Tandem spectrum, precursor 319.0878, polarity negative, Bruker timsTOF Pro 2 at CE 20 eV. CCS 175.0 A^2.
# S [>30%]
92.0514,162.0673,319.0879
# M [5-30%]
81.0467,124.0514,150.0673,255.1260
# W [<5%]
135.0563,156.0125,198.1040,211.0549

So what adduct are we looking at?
[M-H]-
Which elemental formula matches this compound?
C14H16N4O3S
Structure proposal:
Cc1cc(C(=O)N2CC(S(=O)(=O)Nc3ccccc3)C2)[nH]n1
Best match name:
1-(3-methyl-1H-pyrazole-5-carbonyl)-N-phenylazetidine-3-sulfonamide
